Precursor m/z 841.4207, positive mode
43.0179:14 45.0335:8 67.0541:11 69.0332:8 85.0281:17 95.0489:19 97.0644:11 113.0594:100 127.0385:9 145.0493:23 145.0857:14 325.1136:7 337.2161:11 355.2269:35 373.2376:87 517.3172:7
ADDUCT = [M+H]+
FORMULA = C42H64O17
CLASS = Carbohydrates and carbohydrate conjugates
SMILES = COC1CC(OC2CCC3(C)C(CCC45CCC(C6=CC(=O)OC6)C(C)(CCC43)C5=O)C2)OC(C)C1OC1OC(COC2OC(CO)C(O)C(O)C2O)C(O)C(O)C1O
INSTRUMENT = Orbitrap ID-X, MSn scans merged into one pseudo-MS2
COLLISION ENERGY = merged NCE 20/30/40/60
